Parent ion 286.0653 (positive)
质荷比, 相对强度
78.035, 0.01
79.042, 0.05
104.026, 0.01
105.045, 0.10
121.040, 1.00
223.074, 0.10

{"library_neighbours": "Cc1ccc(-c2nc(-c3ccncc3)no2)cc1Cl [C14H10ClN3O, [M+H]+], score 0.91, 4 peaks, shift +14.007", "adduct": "[M+H]+", "formula": "C14H11N3O2S", "fragments": "223.074 C13H9N3O+, 79.042 C5H5N+", "rdbe": "11", "smiles": "CS(=O)c1ccc(-c2nc(-c3ccncc3)no2)cc1", "instrument": "Bruker timsTOF Pro 2", "collision_energy": "60 eV"}
